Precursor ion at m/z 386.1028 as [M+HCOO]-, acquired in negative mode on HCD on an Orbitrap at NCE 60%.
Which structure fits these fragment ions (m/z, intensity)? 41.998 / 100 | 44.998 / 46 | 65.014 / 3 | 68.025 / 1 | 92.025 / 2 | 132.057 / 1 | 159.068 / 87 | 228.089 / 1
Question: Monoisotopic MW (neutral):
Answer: 341.1043
Question: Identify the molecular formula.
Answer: C17H16ClN5O
Question: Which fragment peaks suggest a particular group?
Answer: 41.998 = cyanate
Question: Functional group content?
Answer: amide, benzene ring, pyrimidine, aryl chloride
Question: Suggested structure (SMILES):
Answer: O=C(NCCNc1cc(-n2cccc2)ncn1)c1ccccc1Cl
